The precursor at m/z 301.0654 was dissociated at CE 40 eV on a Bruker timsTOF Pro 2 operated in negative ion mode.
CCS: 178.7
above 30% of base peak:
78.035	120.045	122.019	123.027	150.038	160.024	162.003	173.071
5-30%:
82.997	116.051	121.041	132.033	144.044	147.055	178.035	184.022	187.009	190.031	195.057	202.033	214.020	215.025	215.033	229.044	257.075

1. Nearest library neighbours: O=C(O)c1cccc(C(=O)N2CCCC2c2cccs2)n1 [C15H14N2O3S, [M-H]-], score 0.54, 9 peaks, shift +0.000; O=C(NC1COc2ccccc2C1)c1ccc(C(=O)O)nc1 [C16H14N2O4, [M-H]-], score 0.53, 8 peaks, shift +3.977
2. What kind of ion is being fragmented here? [M-H]-
3. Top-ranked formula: C15H14N2O3S
4. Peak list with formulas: 257.075 C14H13N2OS-; 229.044 C12H9N2OS-; 173.071 C10H9N2O-; 160.024 C9H6NS-; 150.038 C8H8NS-; 123.027 C7H7S-; 122.019 C7H6S-; 78.035 C5H4N-
5. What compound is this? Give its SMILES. O=C(O)c1ccc(C(=O)N2CCCC2c2ccsc2)cn1
